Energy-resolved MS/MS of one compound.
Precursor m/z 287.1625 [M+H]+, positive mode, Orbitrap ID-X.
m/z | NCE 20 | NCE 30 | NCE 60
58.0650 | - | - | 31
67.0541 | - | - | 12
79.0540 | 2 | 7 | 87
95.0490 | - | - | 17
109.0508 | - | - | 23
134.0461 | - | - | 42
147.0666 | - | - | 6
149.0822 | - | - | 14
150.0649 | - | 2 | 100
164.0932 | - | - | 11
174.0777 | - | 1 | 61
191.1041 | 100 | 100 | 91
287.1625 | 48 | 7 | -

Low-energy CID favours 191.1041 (C8H11N6+), whereas high-energy CID favours 150.0649 (C5H6N6+).
Candidate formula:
C14H18N6O
Which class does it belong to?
Nucleosides, nucleotides, and analogues > Nucleoside and nucleotide analogues > Cyclopentyl nucleosides
What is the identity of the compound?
abacavir
Translate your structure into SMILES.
c1(N)nc(NC2CC2)c2ncn(C3C=CC(CO)C3)c2n1
